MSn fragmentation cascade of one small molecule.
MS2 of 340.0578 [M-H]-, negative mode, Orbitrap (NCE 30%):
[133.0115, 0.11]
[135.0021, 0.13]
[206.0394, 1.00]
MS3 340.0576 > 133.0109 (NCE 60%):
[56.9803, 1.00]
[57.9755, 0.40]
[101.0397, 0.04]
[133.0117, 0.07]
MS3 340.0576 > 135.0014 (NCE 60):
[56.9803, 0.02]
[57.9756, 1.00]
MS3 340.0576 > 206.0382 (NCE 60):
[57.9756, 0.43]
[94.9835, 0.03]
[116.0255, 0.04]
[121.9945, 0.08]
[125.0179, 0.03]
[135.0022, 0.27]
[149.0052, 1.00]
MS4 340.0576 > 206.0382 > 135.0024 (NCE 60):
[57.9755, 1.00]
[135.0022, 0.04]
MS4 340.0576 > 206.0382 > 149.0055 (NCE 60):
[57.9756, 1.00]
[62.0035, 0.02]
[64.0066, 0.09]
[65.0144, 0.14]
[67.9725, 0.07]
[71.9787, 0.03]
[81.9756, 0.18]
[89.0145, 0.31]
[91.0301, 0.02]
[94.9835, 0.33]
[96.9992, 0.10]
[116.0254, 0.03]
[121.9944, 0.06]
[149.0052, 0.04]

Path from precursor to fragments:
C17H14N3OS2- -(C9H9N3OS)-> C8H5S-
C17H14N3OS2- -(C11H11NOS)-> C6H3N2S-
C17H14N3OS2- -(C8H6S)-> C9H8N3OS- -(C3H5NO)-> C6H3N2S-
C17H14N3OS2- -(C8H6S)-> C9H8N3OS- -(C3H5O)-> C6H3N3S-
1. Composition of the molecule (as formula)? C17H15N3OS2
2. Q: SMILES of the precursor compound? CC(O)(CNc1nc2cnccc2s1)c1cc2ccccc2s1
3. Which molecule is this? 2-(1-benzothiophen-2-yl)-1-({[1,3]thiazolo[4,5-c]pyridin-2-yl}amino)propan-2-ol
